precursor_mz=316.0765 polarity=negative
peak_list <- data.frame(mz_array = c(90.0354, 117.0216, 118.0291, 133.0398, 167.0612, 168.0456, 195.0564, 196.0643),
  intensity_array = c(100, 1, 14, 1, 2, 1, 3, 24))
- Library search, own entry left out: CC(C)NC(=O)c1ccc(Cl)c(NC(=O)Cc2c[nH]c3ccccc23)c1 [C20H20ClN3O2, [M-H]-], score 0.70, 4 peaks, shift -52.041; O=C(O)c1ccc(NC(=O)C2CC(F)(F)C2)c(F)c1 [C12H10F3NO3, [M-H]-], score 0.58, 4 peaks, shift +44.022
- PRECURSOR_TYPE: [M-H]-
- What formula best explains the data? C15H15N3O3S
- Structure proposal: c1(S(=O)(=O)NC2CC2)cccc(NC(=O)c2ccccn2)c1
- MS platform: Bruker timsTOF Pro 2
- Energy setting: 60 eV
- CCS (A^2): 175.7
